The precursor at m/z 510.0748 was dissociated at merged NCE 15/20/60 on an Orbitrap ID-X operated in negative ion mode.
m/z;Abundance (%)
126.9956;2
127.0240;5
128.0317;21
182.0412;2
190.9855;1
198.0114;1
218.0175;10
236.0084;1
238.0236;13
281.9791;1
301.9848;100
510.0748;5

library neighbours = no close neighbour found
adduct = [M-H]-
formula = C24H21ClF3NO4S
groups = carboxylic acid, aniline nitrogen, sulfonamide, benzene ring, aryl fluoride, aryl chloride
smiles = Clc1ccc(S(=O)(=O)N(c2cc(F)ccc2F)C(C)c2ccc(F)cc2CCCC(=O)O)cc1
